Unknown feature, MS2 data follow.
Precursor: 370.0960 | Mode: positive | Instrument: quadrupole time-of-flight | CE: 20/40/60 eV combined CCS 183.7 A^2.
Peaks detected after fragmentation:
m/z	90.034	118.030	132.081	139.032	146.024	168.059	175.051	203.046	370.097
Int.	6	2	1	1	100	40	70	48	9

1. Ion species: [M+H]+
2. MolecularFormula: C19H16ClN3O3
3. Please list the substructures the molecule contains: amide; benzene ring; pyrimidine; aryl chloride
4. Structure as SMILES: O=C(Cn1c(=O)[nH]c2ccccc2c1=O)N1CCc2c(Cl)cccc2C1
